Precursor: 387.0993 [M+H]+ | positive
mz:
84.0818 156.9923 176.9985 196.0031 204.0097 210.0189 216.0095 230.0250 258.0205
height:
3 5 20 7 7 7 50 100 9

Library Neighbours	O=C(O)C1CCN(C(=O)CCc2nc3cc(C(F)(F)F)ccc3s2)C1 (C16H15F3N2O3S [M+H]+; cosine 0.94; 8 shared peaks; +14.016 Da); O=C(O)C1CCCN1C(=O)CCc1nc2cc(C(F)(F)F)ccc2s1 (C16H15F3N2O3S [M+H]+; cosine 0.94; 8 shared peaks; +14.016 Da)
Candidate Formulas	C17H17F3N2O3S (+2.1 ppm), C13H23ClF4O4S (-5.6 ppm), C16H23N2O3PS2 (+8.4 ppm); 181 CHNOPSFCl formulas within 10 ppm
Formula	C17H17F3N2O3S
Smiles	c12ccc(C(F)(F)F)cc1nc(CCC(=O)N1CCC(C)(C(=O)O)C1)s2
Name	3-methyl-1-{3-[5-(trifluoromethyl)-1,3-benzothiazol-2-yl]propanoyl}pyrrolidine-3-carboxylic acid
Instrument	Bruker timsTOF Pro 2
Collision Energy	60 eV
Ccs	186.9
